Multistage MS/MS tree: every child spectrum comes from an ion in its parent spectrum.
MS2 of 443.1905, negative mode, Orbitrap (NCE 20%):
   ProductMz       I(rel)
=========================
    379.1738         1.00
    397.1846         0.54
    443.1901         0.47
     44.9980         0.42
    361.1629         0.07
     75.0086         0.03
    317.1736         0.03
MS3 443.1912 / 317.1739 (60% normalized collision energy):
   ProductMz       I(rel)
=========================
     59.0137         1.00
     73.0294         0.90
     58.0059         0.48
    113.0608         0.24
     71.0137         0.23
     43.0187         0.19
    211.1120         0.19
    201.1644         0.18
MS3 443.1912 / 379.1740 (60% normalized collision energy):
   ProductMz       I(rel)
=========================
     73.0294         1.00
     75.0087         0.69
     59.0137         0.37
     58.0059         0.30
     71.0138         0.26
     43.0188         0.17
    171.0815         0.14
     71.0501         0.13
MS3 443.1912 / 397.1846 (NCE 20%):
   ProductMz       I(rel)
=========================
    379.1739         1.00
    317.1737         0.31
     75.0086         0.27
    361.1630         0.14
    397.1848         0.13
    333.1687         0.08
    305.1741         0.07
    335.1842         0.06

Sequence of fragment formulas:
C21H31O10-, minus C2H6O6 gives C19H25O4-
C21H31O10-, minus CH4O3 gives C20H27O7-
C21H31O10-, minus CH2O2 gives C20H29O8-
Question: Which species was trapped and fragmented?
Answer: [M+HCOO]-
Question: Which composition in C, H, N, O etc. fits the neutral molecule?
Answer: C20H30O8
Question: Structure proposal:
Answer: CC1=C2CC3OC(=O)C(O)C4(O)C(C)C(O)C(O)C(C2(C)C(O)C(O)C1)C34C
Question: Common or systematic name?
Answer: Picras-4-en-16-one, 1,2,11,12,14,15-hexahydroxy-, (1beta,2alpha,9xi,11beta,12alpha,15beta)-
